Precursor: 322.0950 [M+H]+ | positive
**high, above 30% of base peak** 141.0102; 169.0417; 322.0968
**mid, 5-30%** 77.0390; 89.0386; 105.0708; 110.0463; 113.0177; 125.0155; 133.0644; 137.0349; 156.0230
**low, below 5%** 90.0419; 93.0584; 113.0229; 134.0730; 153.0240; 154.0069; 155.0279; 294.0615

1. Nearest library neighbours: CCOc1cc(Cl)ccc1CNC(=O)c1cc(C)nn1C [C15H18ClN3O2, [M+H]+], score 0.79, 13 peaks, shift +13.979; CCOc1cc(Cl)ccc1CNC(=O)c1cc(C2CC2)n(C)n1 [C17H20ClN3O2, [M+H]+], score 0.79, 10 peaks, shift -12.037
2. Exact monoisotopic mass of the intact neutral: 321.0880
3. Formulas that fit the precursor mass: C15H16ClN3O3 (-0.9 ppm), C16H11F4N3 (-3.7 ppm), C16H19NO2S2 (+6.2 ppm), C15H16ClF4N (-9.4 ppm), C13H17F2NO4S (+9.6 ppm); 63 CHNOPSFCl formulas within 10 ppm
4. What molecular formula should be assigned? C15H16ClN3O3
5. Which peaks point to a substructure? 125.0155 = chlorobenzyl, 77.0390 = phenyl
6. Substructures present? amide, benzene ring, aryl chloride
7. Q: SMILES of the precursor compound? n1(C)nc(C(=O)NCc2ccc(Cl)cc2OCC)ccc1=O
8. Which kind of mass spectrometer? Bruker timsTOF Pro 2
9. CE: 20/40/60 eV combined
10. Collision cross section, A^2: 183.8
